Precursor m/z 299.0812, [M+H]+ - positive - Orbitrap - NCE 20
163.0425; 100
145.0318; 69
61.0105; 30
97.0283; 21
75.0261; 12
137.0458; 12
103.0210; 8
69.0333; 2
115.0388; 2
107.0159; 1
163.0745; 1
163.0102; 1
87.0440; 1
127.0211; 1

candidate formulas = C12H20Cl2O4 (+0.2 ppm), C9H8F2N8O2 (+0.3 ppm), C11H14N4O4S (+1.2 ppm); 27 CHNOPSFCl formulas within 5 ppm
formula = C11H14N4O4S
fragments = 163.0425 C6H11O3S+; 145.0318 C6H9O2S+; 97.0283 C5H5O2+; 75.0261 C3H7S+; 61.0105 C2H5S+
class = 5-deoxy-5-thionucleosides
smiles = CSCC1OC(n2cnc3c(=O)nc[nH]c32)C(O)C1O
name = 5'-Methylthioinosine
